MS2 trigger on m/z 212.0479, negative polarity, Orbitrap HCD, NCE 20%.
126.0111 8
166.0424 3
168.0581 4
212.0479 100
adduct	[M-H]-
formula	C10H12ClNO2
neutral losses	CO2 (carbon dioxide) to 168.0581
smiles	CC(C)(Nc1ccc(Cl)cc1)C(=O)O
